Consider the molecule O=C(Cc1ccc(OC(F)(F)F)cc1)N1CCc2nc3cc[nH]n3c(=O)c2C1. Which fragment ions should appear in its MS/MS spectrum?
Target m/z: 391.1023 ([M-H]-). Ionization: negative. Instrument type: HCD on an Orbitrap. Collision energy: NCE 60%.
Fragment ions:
strong (>30%): 160.0508
medium (5-30%): 41.9980 [CNO-] 84.9901 [CF3O-] 132.0449 [C8H6NO-] 162.0665 189.0773 [C9H9N4O-]
weak (<5%): 131.0370 132.0565 [C7H6N3-]
